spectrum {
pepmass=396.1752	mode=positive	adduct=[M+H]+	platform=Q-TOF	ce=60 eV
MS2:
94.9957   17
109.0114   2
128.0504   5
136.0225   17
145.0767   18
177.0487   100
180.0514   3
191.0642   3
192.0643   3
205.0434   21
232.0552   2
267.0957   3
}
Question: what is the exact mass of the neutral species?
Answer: 395.1667
Question: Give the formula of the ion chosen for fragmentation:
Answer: C22H26N3O2S+
Question: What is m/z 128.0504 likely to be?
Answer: C9H6N+
Question: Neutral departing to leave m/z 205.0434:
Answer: C12H17NO
Question: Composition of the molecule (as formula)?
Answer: C22H25N3O2S
Question: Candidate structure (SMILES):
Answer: c1ccccc1C1CN(C(=O)c2sc3nc(C)nc(C)c3c2C)C(C)(C)CO1
